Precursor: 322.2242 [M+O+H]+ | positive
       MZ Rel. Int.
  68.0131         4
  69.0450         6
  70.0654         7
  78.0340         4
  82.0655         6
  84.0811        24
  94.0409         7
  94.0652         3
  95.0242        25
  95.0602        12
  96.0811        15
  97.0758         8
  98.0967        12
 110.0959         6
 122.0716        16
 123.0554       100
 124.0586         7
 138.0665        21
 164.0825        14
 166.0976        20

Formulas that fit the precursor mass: C16H27N5O (+1.5 ppm), C13H28FN5O2 (-2.3 ppm), C14H32N3O2P (-3.9 ppm), C15H31NO5 (+5.9 ppm); 7 CHNOPSFCl formulas within 10 ppm. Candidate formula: C16H27N5O. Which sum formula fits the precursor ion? C16H28N5O2+. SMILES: CCn1ccnc1C(=O)N1CCN(C2CCCN(C)C2)CC1. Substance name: 1-(1-ethyl-1H-imidazole-2-carbonyl)-4-(1-methylpiperidin-3-yl)piperazine. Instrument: Bruker timsTOF Pro 2. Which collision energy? 60 eV. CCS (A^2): 180.6.
